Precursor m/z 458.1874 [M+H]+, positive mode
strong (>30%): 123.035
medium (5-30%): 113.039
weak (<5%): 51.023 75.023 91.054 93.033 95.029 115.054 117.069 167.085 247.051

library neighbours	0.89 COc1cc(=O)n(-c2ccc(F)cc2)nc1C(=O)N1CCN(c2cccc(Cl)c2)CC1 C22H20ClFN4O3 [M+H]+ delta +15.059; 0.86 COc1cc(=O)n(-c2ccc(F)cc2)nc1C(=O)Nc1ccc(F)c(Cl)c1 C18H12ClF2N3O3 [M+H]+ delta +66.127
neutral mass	457.1802
formula	C27H24FN3O3
precursor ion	C27H25FN3O3+
fragments	117.069 C9H9+, 91.054 C7H7+
smiles	COc1cc(=O)n(-c2ccc(F)cc2)nc1C(=O)NCCC(c1ccccc1)c1ccccc1
instrument	Orbitrap ID-X
collision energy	NCE 60
